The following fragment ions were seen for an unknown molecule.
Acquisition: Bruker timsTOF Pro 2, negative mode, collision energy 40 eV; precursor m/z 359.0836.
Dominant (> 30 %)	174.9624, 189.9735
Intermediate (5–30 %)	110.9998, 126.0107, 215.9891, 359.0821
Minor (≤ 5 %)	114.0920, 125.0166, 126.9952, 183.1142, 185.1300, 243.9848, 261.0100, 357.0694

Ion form [M-H]-; neutral M computed as 359.0836 + 1.0073 = 360.0909.
Only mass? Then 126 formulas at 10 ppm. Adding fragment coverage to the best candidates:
C14H21N2O5PS 0.0 ppm, 100%
C15H21ClN2O4S -0.5 ppm, 100%
C11H19F3N4O2S2 +2.0 ppm, 100%
Peak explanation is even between C15H21ClN2O4S and C14H21N2O5PS. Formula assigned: C15H21ClN2O4S (-0.5 ppm, RDBE 6).
The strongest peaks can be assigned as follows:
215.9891 C8H7ClNO2S-, loss of C7H13NO2
189.9735 C6H5ClNO2S-, loss of C9H15NO2
174.9624 C6H4ClO2S-, loss of C9H16N2O2
110.9998 C6H4Cl-, loss of C9H16N2O4S
Substructures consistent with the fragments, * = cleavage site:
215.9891 *C(C)NS(=O)(=O)c1ccc(Cl)cc1
189.9735 *NS(=O)(=O)c1ccc(Cl)cc1
174.9624 *S(=O)(=O)c1ccc(Cl)cc1
110.9998 *c1ccc(Cl)cc1
Conclusion: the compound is CC(NC(=O)C(C)NS(=O)(=O)c1ccc(Cl)cc1)C1(CO)CC1, formula C15H21ClN2O4S.
